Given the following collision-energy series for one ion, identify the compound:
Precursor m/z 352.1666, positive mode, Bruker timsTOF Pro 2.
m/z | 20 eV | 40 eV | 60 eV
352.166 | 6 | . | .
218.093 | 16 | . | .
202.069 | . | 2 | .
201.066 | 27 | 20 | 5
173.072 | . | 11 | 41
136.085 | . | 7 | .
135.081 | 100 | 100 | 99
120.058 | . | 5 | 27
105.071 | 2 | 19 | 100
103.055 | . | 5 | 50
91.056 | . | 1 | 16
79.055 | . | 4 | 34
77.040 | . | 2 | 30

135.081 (C9H11O+) dominates at low energy and 105.071 (C8H9+) at high energy.
adduct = [M+H]+
fragments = 218.093 C11H12N3O2+; 201.066 C11H9N2O2+; 173.072 C10H9N2O+; 135.081 C9H11O+; 105.071 C8H9+; 103.055 C8H7+; 91.056 C7H7+; 79.055 C6H7+
formula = C20H21N3O3
smiles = COc1ccc(C(C)NC(=O)CCc2nc3ccccc3c(=O)[nH]2)cc1
name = N-[1-(4-methoxyphenyl)ethyl]-3-(4-oxo-3,4-dihydroquinazolin-2-yl)propanamide
